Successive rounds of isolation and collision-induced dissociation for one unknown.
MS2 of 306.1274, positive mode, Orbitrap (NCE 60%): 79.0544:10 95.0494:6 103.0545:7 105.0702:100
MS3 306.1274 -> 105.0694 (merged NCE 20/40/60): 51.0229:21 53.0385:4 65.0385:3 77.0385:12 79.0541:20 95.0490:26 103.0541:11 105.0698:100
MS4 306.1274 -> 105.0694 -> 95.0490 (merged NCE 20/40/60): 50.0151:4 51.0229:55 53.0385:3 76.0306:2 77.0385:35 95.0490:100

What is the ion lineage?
C15H20N3O2S+ -(C7H11N3O2S)-> C8H9+
ADDUCT: [M+H]+
FORMULA: C15H19N3O2S
SMILES: Cc1ccccc1CSc1n[nH]c(=O)n1CC1CCCO1
NAME: 3-{[(2-methylphenyl)methyl]sulfanyl}-4-[(oxolan-2-yl)methyl]-4,5-dihydro-1H-1,2,4-triazol-5-one
